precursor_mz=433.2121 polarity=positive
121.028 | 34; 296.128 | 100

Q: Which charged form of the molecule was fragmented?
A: [M+H]+
Q: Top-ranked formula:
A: C26H28N2O4
Q: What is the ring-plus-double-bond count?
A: 14
Q: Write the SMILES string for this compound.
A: CCOc1ccccc1NC(=O)c1ccc(OCC(=O)Nc2ccccc2C(C)C)cc1
Q: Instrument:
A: Orbitrap ID-X
Q: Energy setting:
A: NCE 30
